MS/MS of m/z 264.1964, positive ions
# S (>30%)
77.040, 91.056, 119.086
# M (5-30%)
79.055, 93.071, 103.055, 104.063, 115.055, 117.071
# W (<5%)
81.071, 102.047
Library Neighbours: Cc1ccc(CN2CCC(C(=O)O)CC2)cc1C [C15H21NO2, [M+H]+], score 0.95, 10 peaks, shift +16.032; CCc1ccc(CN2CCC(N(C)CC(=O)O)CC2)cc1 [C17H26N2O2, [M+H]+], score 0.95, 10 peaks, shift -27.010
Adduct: [M+H]+
Formula: C16H25NO2
Smiles: c1(CNC2(CCO)CCOCC2)c(C)cccc1C
Instrument: Bruker timsTOF Pro 2
Collision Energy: 60 eV
Ccs: 161.5
